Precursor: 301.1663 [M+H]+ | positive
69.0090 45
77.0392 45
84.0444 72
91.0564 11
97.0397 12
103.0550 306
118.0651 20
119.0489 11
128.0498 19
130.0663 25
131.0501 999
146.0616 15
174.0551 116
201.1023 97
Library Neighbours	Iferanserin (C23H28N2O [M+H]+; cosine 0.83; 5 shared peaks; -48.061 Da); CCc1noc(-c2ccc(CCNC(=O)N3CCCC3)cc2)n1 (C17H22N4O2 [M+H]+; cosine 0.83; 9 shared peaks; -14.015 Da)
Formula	C16H20N4O2
Smiles	CCc1noc(-c2ccc(CCNC(=O)N3CCC3)cc2)n1
Instrument	Bruker timsTOF Pro 2
Collision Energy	40 eV
Ccs	177.8
